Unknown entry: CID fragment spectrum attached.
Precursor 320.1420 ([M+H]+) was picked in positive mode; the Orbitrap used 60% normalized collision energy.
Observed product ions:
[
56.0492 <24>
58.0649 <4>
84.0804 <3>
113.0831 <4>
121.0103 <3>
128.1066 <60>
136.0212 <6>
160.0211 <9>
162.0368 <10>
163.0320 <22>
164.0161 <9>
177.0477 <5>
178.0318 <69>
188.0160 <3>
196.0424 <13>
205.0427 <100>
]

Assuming [M+H]+, subtracting the adduct gives 320.1420 - 1.0073 = 319.1347 Da for the neutral.
Formula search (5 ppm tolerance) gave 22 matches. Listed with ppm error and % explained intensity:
C11H22ClN7S +0.4 ppm, 64%
C16H21N3O2S -2.3 ppm, 100%
C10H20F3N3O5 -2.4 ppm, 94%
C9H18FN9OS +2.6 ppm, 94%
C8H23ClFN7OS -3.2 ppm, 81%
Given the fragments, C16H21N3O2S is the most plausible formula (-2.3 ppm; RDBE 8).
Peak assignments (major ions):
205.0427 C10H9N2OS+, loss of C6H13NO
177.0477 C9H9N2S+, loss of C7H13NO2
163.0320 C8H7N2S+, loss of C8H15NO2
128.1066 C7H14NO+, loss of C9H8N2OS
56.0492 C3H6N+, loss of C13H16N2O2S
Fragment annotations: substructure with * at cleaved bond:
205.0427 *Cc1nc2sc3c(c2c(=O)[nH]1)CCC3
128.1066 *CN1CCOC(C)C1C
Identity: 10-[(2,3-dimethylmorpholin-4-yl)methyl]-7-thia-9,11-diazatricyclo[6.4.0.0,2,6]dodeca-1(8),2(6),9-trien-12-one, C16H21N3O2S, structure CC1OCCN(Cc2nc3sc4c(c3c(=O)[nH]2)CCC4)C1C.
